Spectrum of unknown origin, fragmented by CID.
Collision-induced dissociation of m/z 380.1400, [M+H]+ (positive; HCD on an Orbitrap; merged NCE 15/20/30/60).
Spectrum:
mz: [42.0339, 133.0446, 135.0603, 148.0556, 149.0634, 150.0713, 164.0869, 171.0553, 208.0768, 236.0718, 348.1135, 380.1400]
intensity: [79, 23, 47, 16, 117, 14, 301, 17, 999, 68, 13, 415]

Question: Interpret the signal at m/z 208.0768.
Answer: C11H11FNO2+
Question: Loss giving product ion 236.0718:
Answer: C9H8N2
Question: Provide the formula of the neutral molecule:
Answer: C21H18FN3O3
Question: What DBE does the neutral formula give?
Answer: 14
Question: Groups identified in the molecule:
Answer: amide; methoxy; carbamate; benzene ring; pyridine; aryl fluoride
Question: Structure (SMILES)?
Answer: COC(=O)N1CCc2ccc(F)cc2C1C(=O)Nc1cccc2cccnc12
